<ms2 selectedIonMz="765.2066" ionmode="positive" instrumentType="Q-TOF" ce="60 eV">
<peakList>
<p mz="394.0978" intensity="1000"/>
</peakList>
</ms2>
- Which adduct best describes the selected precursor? [2M+Na]+
- Neutral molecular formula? C19H15F2N3O3
